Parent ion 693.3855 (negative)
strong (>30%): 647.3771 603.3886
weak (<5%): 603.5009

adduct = [M+HCOO]-
neutral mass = 648.3873
formula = C36H56O10
class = Lipids and lipid-like molecules > Prenol lipids > Terpene glycosides
np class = Terpenoids; Triterpenoids
name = Quinovic acid 3-O-beta-D-glucoside
smiles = C1(OC2CCC3(C)C(CCC4(C)C3CC=C3C5C(C)C(C)CCC5(C(=O)O)CCC34C(=O)O)C2(C)C)OC(CO)C(O)C(O)C1O
main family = Rubiaceae
instrument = Orbitrap ID-X
collision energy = NCE 15
